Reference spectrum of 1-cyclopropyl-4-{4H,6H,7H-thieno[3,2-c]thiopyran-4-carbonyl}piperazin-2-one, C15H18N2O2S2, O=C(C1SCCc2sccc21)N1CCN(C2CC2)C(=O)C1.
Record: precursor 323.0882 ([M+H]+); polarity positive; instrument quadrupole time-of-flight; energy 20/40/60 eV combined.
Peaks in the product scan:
111.027:6[C6H7S+] 113.108:9[C6H13N2+] 121.011:20[C7H5S+] 122.019:16[C7H6S+] 141.103:5[C7H13N2O+] 154.999:100[C7H7S2+] 295.094:12[C14H19N2OS2+] 323.089:8[C15H19N2O2S2+]
CCS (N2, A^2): 173.1
